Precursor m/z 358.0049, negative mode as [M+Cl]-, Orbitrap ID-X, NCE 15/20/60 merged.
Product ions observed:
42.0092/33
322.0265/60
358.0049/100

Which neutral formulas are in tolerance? C13H7F2N3O5 (+0.4 ppm), C9H19Cl2NO5S (-1.9 ppm), C10H14ClN3O5S (+3.8 ppm), C13H11Cl2N5O (+4.4 ppm); 44 CHNOPSFCl formulas within 5 ppm
Composition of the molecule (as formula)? C13H11Cl2N5O
Peak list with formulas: 322.0265 C13H10Cl2N5O-
Annotated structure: Cn1nnnc1NCc1ccc(-c2ccc(Cl)cc2Cl)o1
